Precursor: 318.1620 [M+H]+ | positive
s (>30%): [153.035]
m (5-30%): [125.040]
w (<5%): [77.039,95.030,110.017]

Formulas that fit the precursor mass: C12H23F4N3S (-0.5 ppm), C11H26Cl2FN5 (-0.6 ppm), C17H20FN3O2 (+2.4 ppm), C12H18F3N7 (-9.0 ppm); 31 CHNOPSFCl formulas within 10 ppm
Based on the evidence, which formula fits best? C17H20FN3O2
Report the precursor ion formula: C17H21FN3O2+
Fragment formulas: 153.035 C8H6FO2+, 125.040 C7H6FO+, 95.030 C6H4F+
m/z 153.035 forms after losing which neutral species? C9H15N3
Structure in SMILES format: COc1cc(C(=O)N2CCC(Cc3ncc[nH]3)CC2)ccc1F
MS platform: Bruker timsTOF Pro 2
Which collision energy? 40 eV
CCS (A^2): 175.2
